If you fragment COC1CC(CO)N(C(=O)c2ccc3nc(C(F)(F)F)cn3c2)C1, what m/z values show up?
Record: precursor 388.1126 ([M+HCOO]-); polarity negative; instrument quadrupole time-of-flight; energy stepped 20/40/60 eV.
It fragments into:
high (>30%):
342.1081 388.1131
mid (5-30%):
185.0304 185.0362 201.0285 310.0827 344.1235
Ion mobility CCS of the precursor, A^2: 195.9
